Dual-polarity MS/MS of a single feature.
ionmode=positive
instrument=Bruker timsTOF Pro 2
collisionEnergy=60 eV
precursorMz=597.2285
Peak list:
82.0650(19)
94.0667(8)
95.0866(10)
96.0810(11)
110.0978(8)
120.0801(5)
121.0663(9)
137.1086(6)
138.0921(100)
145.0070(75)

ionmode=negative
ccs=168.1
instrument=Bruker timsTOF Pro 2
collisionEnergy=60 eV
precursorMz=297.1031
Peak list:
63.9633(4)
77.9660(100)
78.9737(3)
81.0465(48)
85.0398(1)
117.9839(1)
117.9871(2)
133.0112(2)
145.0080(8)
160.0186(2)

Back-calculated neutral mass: 298.1106 from 597.2285 as [2M+H]+, 298.1104 from 297.1031 as [M-H]-.
1. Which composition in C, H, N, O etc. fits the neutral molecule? C12H18N4O3S
2. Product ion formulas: from the [2M+H]+ precursor, 145.0070 C4H5N2O2S+; 138.0921 C8H12NO+; 96.0810 C6H10N+; 95.0866 C7H11+; 82.0650 C5H8N+
3. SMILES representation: Cn1cc(S(=O)(=O)NC2CCC(=O)NC23CCC3)cn1
